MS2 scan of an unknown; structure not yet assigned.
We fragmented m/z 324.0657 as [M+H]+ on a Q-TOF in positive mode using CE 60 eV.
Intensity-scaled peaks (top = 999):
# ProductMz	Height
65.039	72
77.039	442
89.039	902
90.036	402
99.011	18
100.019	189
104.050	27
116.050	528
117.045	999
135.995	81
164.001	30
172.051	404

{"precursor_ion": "C16H11ClN5O+", "fragments": "172.051 C9H6N3O+; 117.045 C7H5N2+; 77.039 C6H5+", "diagnostic_ions": "77.039 = phenyl", "formula": "C16H10ClN5O", "groups": "amide; nitrile; benzene ring; aryl chloride", "smiles": "N#Cc1ccc(NC(=O)c2cnn(-c3ccccc3)n2)cc1Cl"}
